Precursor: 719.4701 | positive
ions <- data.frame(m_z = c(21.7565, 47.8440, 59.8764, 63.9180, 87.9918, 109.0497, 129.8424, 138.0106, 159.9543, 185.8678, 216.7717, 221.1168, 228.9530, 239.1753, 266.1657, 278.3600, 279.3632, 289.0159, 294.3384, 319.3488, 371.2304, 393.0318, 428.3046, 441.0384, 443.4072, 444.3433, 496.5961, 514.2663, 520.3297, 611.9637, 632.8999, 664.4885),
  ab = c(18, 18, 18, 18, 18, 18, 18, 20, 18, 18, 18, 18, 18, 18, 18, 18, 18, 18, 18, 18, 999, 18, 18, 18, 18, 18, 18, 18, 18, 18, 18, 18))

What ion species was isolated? [2M+Na]+. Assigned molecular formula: C20H32N2O3. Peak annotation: 371.2304 C20H32N2NaO3+. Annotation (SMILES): COc1ccccc1CC(C)(CO)NCC(=O)N1C(C)CCCC1C. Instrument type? Bruker timsTOF Pro 2. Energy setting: stepped 20/40/60 eV. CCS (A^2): 269.6.
